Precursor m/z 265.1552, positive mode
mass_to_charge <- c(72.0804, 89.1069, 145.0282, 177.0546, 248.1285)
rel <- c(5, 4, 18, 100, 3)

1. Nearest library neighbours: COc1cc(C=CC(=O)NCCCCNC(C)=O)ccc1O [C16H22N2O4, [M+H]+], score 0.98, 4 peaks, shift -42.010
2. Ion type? [M+H]+
3. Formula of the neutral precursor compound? C14H20N2O3
4. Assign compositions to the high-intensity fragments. 177.0546 C10H9O3+; 145.0282 C9H5O2+; 72.0804 C4H10N+
5. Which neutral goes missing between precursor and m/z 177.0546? C4H12N2
6. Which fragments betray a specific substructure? 177.0546 = feruloyl acylium
7. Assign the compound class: Phenylpropanoids and polyketides / Cinnamic acids and derivatives
8. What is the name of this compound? Feruloylputrescine
9. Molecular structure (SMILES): COc1cc(C=CC(=O)NCCCCN)ccc1O
10. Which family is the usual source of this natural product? Solanaceae
11. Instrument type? Orbitrap ID-X
12. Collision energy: 30% (normalized)
